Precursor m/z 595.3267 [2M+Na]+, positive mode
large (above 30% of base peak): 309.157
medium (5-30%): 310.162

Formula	C17H22N2O2
Fragments	309.157 C17H22N2NaO2+
Instrument	Bruker timsTOF Pro 2
Collision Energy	60 eV
Ccs	244.9
